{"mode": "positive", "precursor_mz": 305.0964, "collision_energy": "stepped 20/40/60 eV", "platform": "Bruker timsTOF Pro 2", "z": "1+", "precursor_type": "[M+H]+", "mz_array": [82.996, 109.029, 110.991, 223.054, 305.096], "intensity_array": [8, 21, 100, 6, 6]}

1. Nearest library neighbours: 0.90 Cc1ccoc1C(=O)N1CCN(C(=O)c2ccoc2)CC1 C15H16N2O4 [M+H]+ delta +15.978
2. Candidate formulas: C15H14ClFN4 (+0.1 ppm), C23H12O (+1.0 ppm), C15H16N2O3S (+3.2 ppm), C14H19Cl2FN2 (-5.9 ppm), C11H20Cl2F2N2O (-9.7 ppm); 60 CHNOPSFCl formulas within 10 ppm
3. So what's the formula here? C15H16N2O3S
4. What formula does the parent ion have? C15H17N2O3S+
5. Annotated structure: Cc1ccc(C(=O)N2CCN(C(=O)c3ccsc3)CC2)o1
